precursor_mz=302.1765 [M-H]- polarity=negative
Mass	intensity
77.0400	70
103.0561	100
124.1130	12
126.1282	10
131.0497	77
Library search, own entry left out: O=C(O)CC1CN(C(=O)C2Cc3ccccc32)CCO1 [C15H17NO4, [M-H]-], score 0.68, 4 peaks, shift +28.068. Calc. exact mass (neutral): 303.1834. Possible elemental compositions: C18H25NO3 (+1.1 ppm), C15H26FNO4 (-2.7 ppm), C16H24F3NO (+9.2 ppm); 12 CHNOPSFCl formulas within 10 ppm. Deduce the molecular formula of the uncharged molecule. C18H25NO3. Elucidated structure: CCN(C(=O)CCc1ccccc1C(=O)O)C1CCCCC1. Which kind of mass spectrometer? Bruker timsTOF Pro 2. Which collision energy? 60 eV. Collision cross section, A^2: 173.9.
